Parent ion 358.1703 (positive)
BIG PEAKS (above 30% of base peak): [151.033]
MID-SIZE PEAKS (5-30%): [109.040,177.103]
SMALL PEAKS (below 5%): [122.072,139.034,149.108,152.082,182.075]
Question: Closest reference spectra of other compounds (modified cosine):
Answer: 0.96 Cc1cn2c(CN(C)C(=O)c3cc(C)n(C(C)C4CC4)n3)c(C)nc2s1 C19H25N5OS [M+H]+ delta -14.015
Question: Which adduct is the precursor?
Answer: [M+H]+
Question: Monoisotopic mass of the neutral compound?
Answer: 357.1623
Question: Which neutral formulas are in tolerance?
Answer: C18H23N5OS (+1.9 ppm), C13H18F3N9 (-2.0 ppm), C15H29F2NO2S2 (+6.3 ppm), C11H24FN5O7 (-8.3 ppm), C10H21F6N5O2 (+8.6 ppm); 52 CHNOPSFCl formulas within 10 ppm
Question: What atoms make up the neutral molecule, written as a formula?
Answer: C18H23N5OS
Question: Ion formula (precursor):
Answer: C18H24N5OS+
Question: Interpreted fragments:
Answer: 177.103 C10H13N2O+; 151.033 C7H7N2S+; 109.040 C5H5N2O+
Question: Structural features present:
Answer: amide; imidazole; pyrazole; thiazole
Question: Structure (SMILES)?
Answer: Cc1nc2sccn2c1CN(C)C(=O)c1cc(C)n(C(C)C2CC2)n1
Question: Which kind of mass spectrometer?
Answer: Bruker timsTOF Pro 2
Question: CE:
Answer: 40 eV
Question: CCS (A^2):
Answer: 191.5
